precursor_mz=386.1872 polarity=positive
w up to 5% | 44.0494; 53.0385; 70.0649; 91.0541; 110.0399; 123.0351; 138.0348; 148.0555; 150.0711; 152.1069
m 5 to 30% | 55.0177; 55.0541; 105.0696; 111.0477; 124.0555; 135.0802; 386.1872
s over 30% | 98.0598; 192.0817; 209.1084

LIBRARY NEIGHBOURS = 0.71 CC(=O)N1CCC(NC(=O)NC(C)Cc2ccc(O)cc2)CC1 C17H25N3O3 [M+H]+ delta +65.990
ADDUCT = [M+H]+
CANDIDATE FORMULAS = C21H24FN3O3 (-0.6 ppm), C13H26ClF2N7O2 (-1.4 ppm), C17H33Cl2NO4 (+3.3 ppm), C21H27ClF3N (+3.9 ppm); 39 CHNOPSFCl formulas within 5 ppm
FORMULA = C21H24FN3O3
FRAGMENTS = 209.1084 C11H14FN2O+, 192.0817 C11H11FNO+, 98.0598 C5H8NO+
SMILES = C(CNC(=O)NCC1CC(=O)N(c2ccc(F)cc2)C1)c1ccc(OC)cc1
INSTRUMENT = Orbitrap ID-X, MSn scans merged into one pseudo-MS2
COLLISION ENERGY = NCE 15/20/30/40/60 merged
